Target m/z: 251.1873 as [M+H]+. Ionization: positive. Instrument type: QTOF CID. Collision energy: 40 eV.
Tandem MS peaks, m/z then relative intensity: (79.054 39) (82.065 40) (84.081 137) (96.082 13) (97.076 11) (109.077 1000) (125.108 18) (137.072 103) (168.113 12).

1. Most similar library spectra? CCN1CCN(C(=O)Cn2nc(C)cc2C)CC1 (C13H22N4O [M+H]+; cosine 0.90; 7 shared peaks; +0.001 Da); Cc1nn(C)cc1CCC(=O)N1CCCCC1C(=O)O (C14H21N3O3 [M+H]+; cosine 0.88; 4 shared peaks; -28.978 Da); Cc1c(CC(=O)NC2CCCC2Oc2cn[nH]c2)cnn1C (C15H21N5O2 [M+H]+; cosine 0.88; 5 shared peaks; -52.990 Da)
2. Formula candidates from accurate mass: C13H22N4O (+2.6 ppm), C12H27ClN2O (-4.7 ppm), C12H26O5 (+8.0 ppm); 5 CHNOPSFCl formulas within 10 ppm
3. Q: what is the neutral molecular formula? C13H22N4O
4. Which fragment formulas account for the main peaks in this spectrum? 137.072 C7H9N2O+, 109.077 C6H9N2+, 84.081 C5H10N+
5. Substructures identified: amide, secondary amine, piperidine, pyrazole
6. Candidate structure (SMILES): CNC1CCCN(C(=O)Cn2nc(C)cc2C)C1
